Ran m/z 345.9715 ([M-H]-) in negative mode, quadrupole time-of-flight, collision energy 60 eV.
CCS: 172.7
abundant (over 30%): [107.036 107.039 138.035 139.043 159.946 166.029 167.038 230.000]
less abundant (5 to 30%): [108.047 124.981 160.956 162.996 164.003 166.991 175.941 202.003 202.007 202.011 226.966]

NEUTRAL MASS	346.9786
PRECURSOR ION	C13H10Cl2NO4S-
FRAGMENTS	124.981 C6H2ClO-, 108.047 C6H6NO-, 107.039 C6H5NO-
FORMULA	C13H11Cl2NO4S
RDBE	8
GROUPS	phenol; methoxy; aniline nitrogen; sulfonamide; benzene ring; aryl chloride
SMILES	COc1c(S(=O)(=O)Nc2cccc(O)c2)ccc(Cl)c1Cl
